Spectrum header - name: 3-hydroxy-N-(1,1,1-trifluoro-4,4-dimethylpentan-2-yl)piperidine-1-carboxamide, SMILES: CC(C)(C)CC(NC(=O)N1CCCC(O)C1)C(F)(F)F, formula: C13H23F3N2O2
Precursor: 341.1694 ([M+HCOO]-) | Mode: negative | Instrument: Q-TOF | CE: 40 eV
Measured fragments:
mz,intensity
225.161,100
275.157,94
295.165,41
100.077,29
207.151,25
98.061,22
68.996,16
235.145,14
174.073,14
194.081,14
82.066,11
96.082,11
98.097,9
80.050,8
277.152,5
257.145,5
296.164,5
108.045,4
148.095,3
151.089,2
CCS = 172.2
